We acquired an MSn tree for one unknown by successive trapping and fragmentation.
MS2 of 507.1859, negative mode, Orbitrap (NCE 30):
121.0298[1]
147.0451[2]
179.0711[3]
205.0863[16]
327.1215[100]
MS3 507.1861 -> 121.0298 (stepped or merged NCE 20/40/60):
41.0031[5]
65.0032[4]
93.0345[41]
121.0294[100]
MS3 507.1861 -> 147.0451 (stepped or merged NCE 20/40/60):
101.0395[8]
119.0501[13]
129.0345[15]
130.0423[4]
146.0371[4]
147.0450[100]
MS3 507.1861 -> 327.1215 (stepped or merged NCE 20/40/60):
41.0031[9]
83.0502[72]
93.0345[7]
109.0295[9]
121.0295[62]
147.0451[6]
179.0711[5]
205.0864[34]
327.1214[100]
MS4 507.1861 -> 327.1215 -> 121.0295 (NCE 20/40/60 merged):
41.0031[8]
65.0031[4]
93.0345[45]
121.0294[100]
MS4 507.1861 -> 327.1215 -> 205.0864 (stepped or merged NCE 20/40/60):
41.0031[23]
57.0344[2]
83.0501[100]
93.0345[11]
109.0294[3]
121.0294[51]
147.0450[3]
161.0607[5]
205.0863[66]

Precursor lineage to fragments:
C25H31O11- -(C18H26O9)-> C7H5O2-
C25H31O11- -(C16H24O9)-> C9H7O2-
C25H31O11- -(C6H12O6)-> C19H19O5- -(C12H14O3)-> C7H5O2-
C25H31O11- -(C6H12O6)-> C19H19O5- -(C7H6O2)-> C12H13O3-
1. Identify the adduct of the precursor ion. [M-H]-
2. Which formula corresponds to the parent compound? C25H32O11
3. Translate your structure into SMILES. O=C(CCc1ccc(O)c(O)c1)CC(CCc1ccc(O)c(O)c1)OC1OC(CO)C(O)C(O)C1O
4. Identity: Hirsutanonol5-O-glucoside
5. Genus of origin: Alnus
